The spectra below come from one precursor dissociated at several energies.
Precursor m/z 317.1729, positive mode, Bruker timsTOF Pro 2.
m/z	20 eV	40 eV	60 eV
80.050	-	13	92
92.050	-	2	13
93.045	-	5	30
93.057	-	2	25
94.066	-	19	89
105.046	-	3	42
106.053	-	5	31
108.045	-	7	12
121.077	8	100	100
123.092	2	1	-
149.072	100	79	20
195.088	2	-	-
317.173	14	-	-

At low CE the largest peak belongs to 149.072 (C8H9N2O+); by high CE, 121.077 (C7H9N2+) is largest.
{"adduct": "[M+H]+", "formula": "C15H20N6O2", "smiles": "Cn1cc(C(=O)N2CCCC(c3nc(=O)[nH][nH]3)C2)c(C2CC2)n1"}
